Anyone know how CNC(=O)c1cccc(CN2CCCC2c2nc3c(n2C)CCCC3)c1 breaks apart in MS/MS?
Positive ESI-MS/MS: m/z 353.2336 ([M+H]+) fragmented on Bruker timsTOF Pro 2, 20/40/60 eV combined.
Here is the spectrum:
79.0545 = 3 C6H7+, 91.0545 = 13 C7H7+, 109.0763 = 5 C6H9N2+, 119.0496 = 57 C8H7O+, 120.0809 = 6 C8H10N+
137.1078 = 91 C8H13N2+, 148.0762 = 94 C9H10NO+, 161.1076 = 4 C10H13N2+, 177.1390 = 20 C11H17N2+, 189.1392 = 13 C12H17N2+
217.1342 = 93 C13H17N2O+, 353.2345 = 100 C21H29N4O+
Ion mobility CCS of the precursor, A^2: 179.4
